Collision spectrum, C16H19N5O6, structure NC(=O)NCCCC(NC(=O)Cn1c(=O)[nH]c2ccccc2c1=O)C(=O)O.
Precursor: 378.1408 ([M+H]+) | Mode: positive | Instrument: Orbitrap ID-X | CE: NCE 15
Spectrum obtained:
70.0650 12
114.0549 5
115.0866 3
159.0764 27
163.0502 3
175.0511 2
176.1030 4
203.0450 100
285.1258 3
317.1244 3
343.1033 9
361.1139 78
378.1389 3
